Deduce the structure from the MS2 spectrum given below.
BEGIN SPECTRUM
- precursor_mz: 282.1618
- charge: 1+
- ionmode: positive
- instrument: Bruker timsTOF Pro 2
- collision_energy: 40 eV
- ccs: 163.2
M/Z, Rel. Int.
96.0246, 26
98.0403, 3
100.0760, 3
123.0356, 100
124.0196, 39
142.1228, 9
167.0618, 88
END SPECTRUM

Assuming [M+H]+, subtracting the adduct gives 282.1618 - 1.0073 = 281.1545 Da for the neutral.
The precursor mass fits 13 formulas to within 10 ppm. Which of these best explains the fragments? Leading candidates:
C15H24NO2P +0.2 ppm, 74%
C14H20FN3O2 +2.0 ppm, 100%
C9H23N5O3S +8.4 ppm, 85%
On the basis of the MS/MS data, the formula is C14H20FN3O2 (+2.0 ppm; 6 rings and double bonds).
Product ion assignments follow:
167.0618 C8H8FN2O+, loss of C6H13NO
142.1228 C8H16NO+, loss of C6H5FN2O
124.0196 C6H3FNO+, loss of C8H18N2O
123.0356 C6H4FN2+, loss of C8H17NO2
96.0246 C5H3FN+, loss of C9H18N2O2
Matched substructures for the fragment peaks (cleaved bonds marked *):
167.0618 *CCNC(=O)c1ncccc1F
142.1228 *CCN1CCOC(CC)C1
124.0196 *C(=O)c1ncccc1F
96.0246 *c1ncccc1F
All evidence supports C14H20FN3O2 with the connectivity CCC1CN(CCNC(=O)c2ncccc2F)CCO1.
